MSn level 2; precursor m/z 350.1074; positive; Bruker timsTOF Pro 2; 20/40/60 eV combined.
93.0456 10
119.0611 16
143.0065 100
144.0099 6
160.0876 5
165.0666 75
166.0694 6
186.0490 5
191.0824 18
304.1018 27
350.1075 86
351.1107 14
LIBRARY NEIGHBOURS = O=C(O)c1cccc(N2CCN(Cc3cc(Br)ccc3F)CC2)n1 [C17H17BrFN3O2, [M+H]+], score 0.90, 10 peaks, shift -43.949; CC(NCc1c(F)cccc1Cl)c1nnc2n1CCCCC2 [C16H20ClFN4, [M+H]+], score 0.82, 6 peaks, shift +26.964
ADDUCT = [M+H]+
CANDIDATE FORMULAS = C17H17ClFN3O2 (+2.3 ppm), C17H20ClN3OS (-4.1 ppm), C14H21ClFN3O2S (-7.4 ppm), C10H16FN7O4S (+9.4 ppm); 85 CHNOPSFCl formulas within 10 ppm
FORMULA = C17H17ClFN3O2
FRAGMENTS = 304.1018 C16H16ClFN3+; 191.0824 C10H11N2O2+; 186.0490 C9H10ClFN+; 165.0666 C8H9N2O2+; 143.0065 C7H5ClF+
RDBE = 10
SMILES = c1(Cl)cccc(F)c1CN1CCN(c2cccc(C(=O)O)n2)CC1
NAME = 6-{4-[(2-chloro-6-fluorophenyl)methyl]piperazin-1-yl}pyridine-2-carboxylic acid
